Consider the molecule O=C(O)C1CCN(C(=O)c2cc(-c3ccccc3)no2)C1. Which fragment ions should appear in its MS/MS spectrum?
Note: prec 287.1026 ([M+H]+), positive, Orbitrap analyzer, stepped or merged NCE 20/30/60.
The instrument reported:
tall [>30%]: 95.049, 144.044 [C9H6NO+]. medium [5-30%]: 70.065 [C4H8N+], 77.039 [C6H5+], 98.060 [C5H8NO+], 105.045 [C6H5N2+], 116.050 [C8H6N+], 116.070 [C5H10NO2+], 241.097 [C14H13N2O2+], 287.103 [C15H15N2O4+]. short [<5%]: 89.039, 269.093 [C15H13N2O3+].
